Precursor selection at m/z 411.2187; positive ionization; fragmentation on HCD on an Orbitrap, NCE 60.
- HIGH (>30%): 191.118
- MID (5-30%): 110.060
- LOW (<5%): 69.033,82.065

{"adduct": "[M+H]+", "candidate_formulas": "C20H31ClF4N2 (+0.6 ppm), C23H27FN4O2 (-0.9 ppm), C18H30F4N4S (-3.2 ppm); 41 CHNOPSFCl formulas within 5 ppm", "formula": "C23H27FN4O2", "fragments": "191.118 C11H15N2O+; 82.065 C5H8N+", "class": "Organoheterocyclic compounds / Pyridopyrimidines", "smiles": "Cc1nc2n(c(=O)c1CCN1CCC(c3noc4cc(F)ccc34)CC1)CCCC2", "name": "risperidone"}
